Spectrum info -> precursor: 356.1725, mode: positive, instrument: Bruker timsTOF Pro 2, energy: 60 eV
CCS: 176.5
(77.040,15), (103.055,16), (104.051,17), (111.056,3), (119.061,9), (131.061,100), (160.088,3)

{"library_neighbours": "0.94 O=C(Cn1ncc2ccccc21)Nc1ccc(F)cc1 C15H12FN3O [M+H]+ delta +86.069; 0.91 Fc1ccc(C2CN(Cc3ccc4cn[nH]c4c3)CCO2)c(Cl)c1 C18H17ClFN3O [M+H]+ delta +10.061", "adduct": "[M+H]+", "neutral_mass": "355.1644", "formula": "C18H21N5O3", "fragments": "131.061 C8H7N2+; 119.061 C7H7N2+; 77.040 C6H5+", "groups": "amide; benzene ring; pyrazole", "smiles": "CN(C(=O)Cn1cc2ccccc2n1)C1COCC1Oc1cnn(C)c1", "name": "2-(2H-indazol-2-yl)-N-methyl-N-[(3S,4S)-4-[(1-methyl-1H-pyrazol-4-yl)oxy]oxolan-3-yl]acetamide"}
